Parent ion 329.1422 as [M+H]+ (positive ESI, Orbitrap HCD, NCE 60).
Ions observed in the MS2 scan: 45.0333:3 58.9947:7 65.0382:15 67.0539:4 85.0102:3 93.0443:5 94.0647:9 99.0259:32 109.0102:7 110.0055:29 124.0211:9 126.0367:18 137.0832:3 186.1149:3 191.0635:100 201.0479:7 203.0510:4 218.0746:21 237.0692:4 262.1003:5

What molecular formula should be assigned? C17H20N4OS
Tentative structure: CC(C)c1sc(-n2cccc2)nc1C(=O)NCCn1cccc1
